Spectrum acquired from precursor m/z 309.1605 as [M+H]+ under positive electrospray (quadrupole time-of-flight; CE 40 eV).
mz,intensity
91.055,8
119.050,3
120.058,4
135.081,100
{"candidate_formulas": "C12H20N8S (+0.2 ppm), C13H26Cl2N4 (-0.7 ppm), C19H20N2O2 (+2.4 ppm), C16H24ClF3 (+4.4 ppm), C14H21ClN6 (+5.2 ppm); 25 CHNOPSFCl formulas within 10 ppm", "formula": "C19H20N2O2", "rdbe": "11", "smiles": "COc1ccc(CNC(=O)NCC#Cc2ccccc2)cc1C"}
